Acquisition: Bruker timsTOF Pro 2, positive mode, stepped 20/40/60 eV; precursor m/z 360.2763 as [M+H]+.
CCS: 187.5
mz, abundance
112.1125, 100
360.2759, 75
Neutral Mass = 359.2685
Formula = C20H33N5O
Precursor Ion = C20H34N5O+
Fragments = 112.1125 C7H14N+
Smiles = Cc1cc(NCCC2CCN(C(=O)CN3CCCCCC3)C2)nc(C)n1
